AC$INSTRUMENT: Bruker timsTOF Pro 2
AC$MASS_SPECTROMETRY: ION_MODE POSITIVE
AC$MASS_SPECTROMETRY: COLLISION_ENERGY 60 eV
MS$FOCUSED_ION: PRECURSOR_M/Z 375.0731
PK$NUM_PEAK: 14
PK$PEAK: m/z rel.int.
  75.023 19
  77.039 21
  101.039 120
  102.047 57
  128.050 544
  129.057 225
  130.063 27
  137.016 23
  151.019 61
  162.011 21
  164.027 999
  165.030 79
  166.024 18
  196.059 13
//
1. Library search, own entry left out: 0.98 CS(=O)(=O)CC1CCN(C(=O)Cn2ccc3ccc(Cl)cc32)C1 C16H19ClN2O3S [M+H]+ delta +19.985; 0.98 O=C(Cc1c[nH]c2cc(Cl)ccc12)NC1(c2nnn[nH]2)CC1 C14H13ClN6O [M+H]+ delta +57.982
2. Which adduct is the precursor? [M+H]+
3. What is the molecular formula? C16H14ClF3N2O3
4. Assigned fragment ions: 164.027 C9H7ClN+; 128.050 C9H6N+
5. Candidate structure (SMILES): O=C(Cn1ccc2ccc(Cl)cc21)N1CCC(C(=O)O)(C(F)(F)F)C1
